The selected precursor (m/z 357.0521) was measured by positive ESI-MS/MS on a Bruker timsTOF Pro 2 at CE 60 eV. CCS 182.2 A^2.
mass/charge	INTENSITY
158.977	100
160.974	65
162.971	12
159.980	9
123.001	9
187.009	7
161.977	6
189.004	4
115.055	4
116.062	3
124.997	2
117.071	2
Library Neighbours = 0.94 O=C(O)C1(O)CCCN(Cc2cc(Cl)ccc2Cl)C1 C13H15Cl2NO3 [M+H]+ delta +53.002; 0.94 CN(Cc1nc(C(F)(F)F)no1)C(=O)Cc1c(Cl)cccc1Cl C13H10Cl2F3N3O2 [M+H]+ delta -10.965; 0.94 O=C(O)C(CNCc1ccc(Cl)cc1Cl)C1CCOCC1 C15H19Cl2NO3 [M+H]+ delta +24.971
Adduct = [M+H]+
Neutral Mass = 356.0443
Formula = C14H14Cl2N4O3
Smiles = CC(C)(NC(=O)Cn1cc(C(=O)O)nn1)c1ccc(Cl)c(Cl)c1
